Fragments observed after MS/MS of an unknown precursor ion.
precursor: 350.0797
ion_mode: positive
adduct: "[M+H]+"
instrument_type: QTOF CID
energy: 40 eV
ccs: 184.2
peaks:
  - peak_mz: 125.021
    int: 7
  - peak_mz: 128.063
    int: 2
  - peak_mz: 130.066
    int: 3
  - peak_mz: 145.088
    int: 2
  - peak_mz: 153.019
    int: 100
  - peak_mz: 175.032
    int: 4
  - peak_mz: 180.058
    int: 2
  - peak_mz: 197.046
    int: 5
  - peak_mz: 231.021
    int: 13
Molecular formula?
C17H16ClNO5
Proposed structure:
COC(=O)c1ccc(C(=O)N2CCOC(c3cccc(Cl)c3)C2)o1
Identified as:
methyl 5-[2-(3-chlorophenyl)morpholine-4-carbonyl]furan-2-carboxylate
